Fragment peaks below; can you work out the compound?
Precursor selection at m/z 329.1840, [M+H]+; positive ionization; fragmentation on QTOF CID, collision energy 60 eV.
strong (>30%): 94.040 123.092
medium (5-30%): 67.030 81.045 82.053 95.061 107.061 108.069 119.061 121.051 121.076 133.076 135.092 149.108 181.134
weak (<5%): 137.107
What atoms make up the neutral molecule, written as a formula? C15H20N8O
Structure, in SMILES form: COCCn1ccnc1C1N(c2nccn3nnnc23)CC1(C)C
